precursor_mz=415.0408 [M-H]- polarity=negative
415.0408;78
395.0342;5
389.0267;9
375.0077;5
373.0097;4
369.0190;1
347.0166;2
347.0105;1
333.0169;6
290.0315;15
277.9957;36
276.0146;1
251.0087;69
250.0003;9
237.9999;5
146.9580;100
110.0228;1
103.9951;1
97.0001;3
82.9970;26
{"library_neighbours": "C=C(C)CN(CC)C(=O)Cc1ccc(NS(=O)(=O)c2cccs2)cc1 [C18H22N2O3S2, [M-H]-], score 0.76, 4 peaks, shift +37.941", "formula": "C17H15F3N2O3S2", "precursor_ion": "C17H14F3N2O3S2-", "groups": "amide; aniline nitrogen; sulfonamide; benzene ring; thiophene; trifluoromethyl; alkyne", "smiles": "s1cccc1S(=O)(=O)Nc1ccc(CC(=O)N(CC#C)CC(F)(F)F)cc1", "instrument": "Bruker timsTOF Pro 2", "collision_energy": "40 eV", "ccs": "189.2"}
